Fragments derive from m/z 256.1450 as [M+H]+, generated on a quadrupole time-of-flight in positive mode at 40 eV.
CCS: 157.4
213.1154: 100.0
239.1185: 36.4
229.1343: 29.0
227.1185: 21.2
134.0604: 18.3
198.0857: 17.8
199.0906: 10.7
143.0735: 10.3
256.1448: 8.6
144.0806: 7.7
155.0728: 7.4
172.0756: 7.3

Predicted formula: C15H17N3O
Precursor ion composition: C15H18N3O+
Unsaturation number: 9
What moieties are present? aniline nitrogen, benzene ring, pyrimidine
Elucidated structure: Cc1ccc2c(c1)OC(C)CN2Cc1cncnc1
